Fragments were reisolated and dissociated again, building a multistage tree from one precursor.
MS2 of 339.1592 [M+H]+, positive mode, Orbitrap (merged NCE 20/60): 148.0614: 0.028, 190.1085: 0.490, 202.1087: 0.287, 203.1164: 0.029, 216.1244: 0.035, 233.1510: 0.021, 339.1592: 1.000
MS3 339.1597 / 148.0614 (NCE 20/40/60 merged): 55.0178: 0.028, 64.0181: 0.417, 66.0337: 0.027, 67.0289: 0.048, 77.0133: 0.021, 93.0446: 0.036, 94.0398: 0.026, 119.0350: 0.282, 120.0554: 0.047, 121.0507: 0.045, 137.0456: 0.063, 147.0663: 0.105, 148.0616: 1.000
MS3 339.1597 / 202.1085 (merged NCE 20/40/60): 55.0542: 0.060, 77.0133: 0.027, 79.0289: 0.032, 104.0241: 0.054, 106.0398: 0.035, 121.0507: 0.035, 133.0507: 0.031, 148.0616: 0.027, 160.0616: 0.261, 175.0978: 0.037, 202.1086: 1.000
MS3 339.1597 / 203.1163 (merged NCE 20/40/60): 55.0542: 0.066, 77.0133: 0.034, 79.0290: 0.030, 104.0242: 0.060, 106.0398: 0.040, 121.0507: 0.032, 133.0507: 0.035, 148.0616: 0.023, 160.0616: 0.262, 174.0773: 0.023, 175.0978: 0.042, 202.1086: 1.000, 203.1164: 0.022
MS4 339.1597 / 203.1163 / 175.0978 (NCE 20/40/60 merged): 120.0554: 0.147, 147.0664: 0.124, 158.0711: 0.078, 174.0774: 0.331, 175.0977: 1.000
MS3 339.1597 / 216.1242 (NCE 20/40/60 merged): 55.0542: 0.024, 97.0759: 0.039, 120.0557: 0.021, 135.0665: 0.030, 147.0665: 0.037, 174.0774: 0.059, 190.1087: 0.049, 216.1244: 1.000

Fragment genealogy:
C14H23N6O2S+, minus C8H17NO2S gives C6H6N5+
C14H23N6O2S+, minus C4H11NO2S gives C10H12N5+
C14H23N6O2S+, minus C4H10NO2S gives C10H13N5+, minus CH2N gives C9H11N4+
C14H23N6O2S+, minus C3H9NO2S gives C11H14N5+
FORMULA	C14H22N6O2S
SMILES	CCCS(=O)(=O)NCCn1ncc2c(N3CCCC3)ncnc21
